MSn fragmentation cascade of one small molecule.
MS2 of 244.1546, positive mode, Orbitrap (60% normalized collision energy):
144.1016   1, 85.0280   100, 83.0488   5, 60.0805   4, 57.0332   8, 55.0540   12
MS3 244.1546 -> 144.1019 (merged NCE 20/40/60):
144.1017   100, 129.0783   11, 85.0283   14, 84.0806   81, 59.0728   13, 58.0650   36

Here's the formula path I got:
C12H22NO4+ -(C5H8O2)-> C7H14NO2+
adduct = [M]+
formula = C12H22NO4+
smiles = C[N+](C)(C)CC(CC(=O)O)OC(=O)C(C)=CC
name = Tigloyl-L-carnitine (chloride)
